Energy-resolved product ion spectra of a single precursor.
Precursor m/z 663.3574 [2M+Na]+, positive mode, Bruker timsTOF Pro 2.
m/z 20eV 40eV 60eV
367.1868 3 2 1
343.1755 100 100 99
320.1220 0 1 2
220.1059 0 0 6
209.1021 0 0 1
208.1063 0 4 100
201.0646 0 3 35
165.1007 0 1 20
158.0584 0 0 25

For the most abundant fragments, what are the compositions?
208.1063 C8H15N3NaO2+; 201.0646 C9H10N2NaO2+; 165.1007 C7H14N2NaO+; 158.0584 C8H9NNaO+
Formula:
C16H24N4O3
Best-matching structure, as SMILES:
CC(=O)NC1CCCN(C(=O)NCc2c(C)cc(C)[nH]c2=O)C1
Chemical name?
N-[(4,6-dimethyl-2-oxo-1,2-dihydropyridin-3-yl)methyl]-3-acetamidopiperidine-1-carboxamide
